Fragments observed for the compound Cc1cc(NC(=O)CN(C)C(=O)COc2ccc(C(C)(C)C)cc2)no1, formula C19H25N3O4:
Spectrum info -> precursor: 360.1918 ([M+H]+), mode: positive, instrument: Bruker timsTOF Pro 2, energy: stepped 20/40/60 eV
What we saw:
91.0546 120
105.0705 147
107.0495 180
133.1014 189
150.0920 76
163.1123 426
178.0869 999
262.1445 797
CCS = 185.2
